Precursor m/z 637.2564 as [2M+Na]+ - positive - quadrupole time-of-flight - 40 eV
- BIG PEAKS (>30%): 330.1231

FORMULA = C15H18FN3O3
RDBE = 8
